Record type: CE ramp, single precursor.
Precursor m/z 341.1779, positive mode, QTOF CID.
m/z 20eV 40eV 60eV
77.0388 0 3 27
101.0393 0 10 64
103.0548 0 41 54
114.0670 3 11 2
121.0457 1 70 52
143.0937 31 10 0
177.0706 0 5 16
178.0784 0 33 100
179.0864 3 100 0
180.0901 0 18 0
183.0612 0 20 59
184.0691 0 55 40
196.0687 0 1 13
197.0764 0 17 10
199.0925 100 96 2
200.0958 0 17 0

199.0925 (C14H12F+) is most intense at low collision energy but is overtaken by 178.0784 (C9H9FN3+) at high collision energy.
{"adduct": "[M+H]+", "fragments": "199.0925 C14H12F+; 197.0764 C14H10F+; 196.0687 C14H9F+; 178.0784 C9H9FN3+; 143.0937 C5H11N4O+; 121.0457 C8H6F+; 114.0670 C4H8N3O+; 77.0388 C6H5+", "formula": "C19H21FN4O", "smiles": "CN(C)c1noc(CNC(Cc2ccccc2)c2ccccc2F)n1"}
